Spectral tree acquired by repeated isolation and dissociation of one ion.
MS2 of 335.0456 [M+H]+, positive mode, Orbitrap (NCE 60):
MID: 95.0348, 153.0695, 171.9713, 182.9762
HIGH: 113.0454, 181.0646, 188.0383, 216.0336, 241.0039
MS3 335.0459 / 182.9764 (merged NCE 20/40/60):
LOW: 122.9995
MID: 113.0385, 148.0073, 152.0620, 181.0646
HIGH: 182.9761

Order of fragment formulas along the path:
C15H13Cl2N4O+, minus C6H8N4O gives C9H5Cl2+
- Proposed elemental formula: C15H12Cl2N4O
- Which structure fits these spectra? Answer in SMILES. Clc1ccc(C2CC(c3ccco3)n3ncnc3N2)cc1Cl
